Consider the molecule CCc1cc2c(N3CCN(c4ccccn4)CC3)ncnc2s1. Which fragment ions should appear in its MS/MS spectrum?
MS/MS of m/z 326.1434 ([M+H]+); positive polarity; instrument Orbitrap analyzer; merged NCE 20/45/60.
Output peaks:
	mz: 44.049 intensity: 0.04 id: C2H6N+
	mz: 96.044 intensity: 0.09
	mz: 121.076 intensity: 0.29 id: C7H9N2+
	mz: 147.091 intensity: 0.37 id: C9H11N2+
	mz: 163.032 intensity: 0.04 id: C8H7N2S+
	mz: 191.051 intensity: 0.28 id: C9H9N3S+
	mz: 206.075 intensity: 0.85 id: C10H12N3S+
	mz: 326.143 intensity: 1.00 id: C17H20N5S+
